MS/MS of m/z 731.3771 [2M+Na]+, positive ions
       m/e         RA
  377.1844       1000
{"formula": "C21H26N2O3", "rdbe": "10", "instrument": "Bruker timsTOF Pro 2", "collision_energy": "60 eV", "ccs": "271.4"}
